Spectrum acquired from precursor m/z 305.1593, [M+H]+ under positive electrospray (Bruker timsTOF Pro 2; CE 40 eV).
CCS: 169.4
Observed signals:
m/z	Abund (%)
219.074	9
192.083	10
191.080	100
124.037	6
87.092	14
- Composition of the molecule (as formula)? C13H19F3N4O
- Resolved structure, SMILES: Cc1nn(CC(F)(F)F)c(C)c1CC(=O)N1CCNCC1
- Name: 2-[3,5-dimethyl-1-(2,2,2-trifluoroethyl)-1H-pyrazol-4-yl]-1-(piperazin-1-yl)ethan-1-one
